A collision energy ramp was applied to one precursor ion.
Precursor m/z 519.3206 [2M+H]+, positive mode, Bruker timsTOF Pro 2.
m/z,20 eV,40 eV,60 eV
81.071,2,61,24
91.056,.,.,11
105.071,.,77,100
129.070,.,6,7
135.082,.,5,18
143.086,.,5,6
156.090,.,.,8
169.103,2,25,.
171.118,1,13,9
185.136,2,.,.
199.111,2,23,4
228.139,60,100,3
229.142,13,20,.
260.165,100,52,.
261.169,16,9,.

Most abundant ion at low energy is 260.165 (C16H22NO2+); at high energy it is 105.071 (C8H9+).
Question: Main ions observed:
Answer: 260.165 C16H22NO2+, 228.139 C15H18NO+, 199.111 C14H15O+, 135.082 C9H11O+, 105.071 C8H9+, 91.056 C7H7+, 81.071 C6H9+
Question: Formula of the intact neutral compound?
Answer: C16H21NO2
Question: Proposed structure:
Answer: COCc1cccc(CNC(=O)CC2C=CCC2)c1
